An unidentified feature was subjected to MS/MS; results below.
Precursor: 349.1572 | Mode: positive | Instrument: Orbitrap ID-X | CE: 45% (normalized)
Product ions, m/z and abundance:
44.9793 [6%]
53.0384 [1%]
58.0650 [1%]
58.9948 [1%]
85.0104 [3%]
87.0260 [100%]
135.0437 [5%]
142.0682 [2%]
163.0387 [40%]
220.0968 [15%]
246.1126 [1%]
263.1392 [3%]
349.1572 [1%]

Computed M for [M+H]+: 349.1572 - 1.0073 = 348.1499
The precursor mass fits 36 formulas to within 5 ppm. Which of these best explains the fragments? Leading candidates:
C14H28F3O2PS -0.1 ppm, 86%
C13H24F4N2O2S +1.3 ppm, 97%
C16H26F2N2S2 -1.8 ppm, 87%
C18H24N2O3S -2.4 ppm, 99%
C16H23F3N2OS +4.6 ppm, 97%
Result: C18H24N2O3S (-2.4 ppm, RDBE 8). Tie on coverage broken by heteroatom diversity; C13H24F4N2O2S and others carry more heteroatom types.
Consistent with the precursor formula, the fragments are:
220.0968 C12H14NO3+, loss of C6H11NS
163.0387 C9H7O3+, loss of C9H18N2S
135.0437 C8H7O2+, loss of C10H18N2OS
87.0260 C4H7S+, loss of C14H18N2O3
85.0104 C4H5S+, loss of C14H20N2O3
44.9793 CHS+, loss of C17H24N2O3
Substructure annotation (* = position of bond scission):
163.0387 *C(=O)c1ccc(C(=O)OC)cc1
135.0437 *c1ccc(C(=O)OC)cc1
87.0260 *C1CCSC1
85.0104 *C1CCSC1
Structure: C1(N2CCCN(C(=O)c3ccc(C(=O)OC)cc3)CC2)CCSC1 (C18H24N2O3S).
